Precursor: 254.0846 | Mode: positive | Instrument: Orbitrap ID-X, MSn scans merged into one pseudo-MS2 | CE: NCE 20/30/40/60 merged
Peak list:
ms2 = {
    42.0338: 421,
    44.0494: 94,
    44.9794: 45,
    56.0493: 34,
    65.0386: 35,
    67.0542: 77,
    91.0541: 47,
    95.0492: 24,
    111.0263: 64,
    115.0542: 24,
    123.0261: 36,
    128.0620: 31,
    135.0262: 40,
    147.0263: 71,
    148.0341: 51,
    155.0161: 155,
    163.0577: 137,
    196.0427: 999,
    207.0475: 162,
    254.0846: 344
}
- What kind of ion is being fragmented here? [M+H]+
- Neutral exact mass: 253.0773
- What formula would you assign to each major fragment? 207.0475 C11H11O2S+; 196.0427 C9H10NO2S+; 163.0577 C10H11S+; 155.0161 C7H7O2S+; 147.0263 C9H7S+; 67.0542 C5H7+; 44.0494 C2H6N+; 42.0338 C2H4N+
- What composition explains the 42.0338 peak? C2H4N+
- Loss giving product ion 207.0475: CH5NO
- Candidate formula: C12H15NO3S
- Sum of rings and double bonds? 6
- Annotation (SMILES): O=C(O)c1cc2c(s1)CCOC21CCNCC1
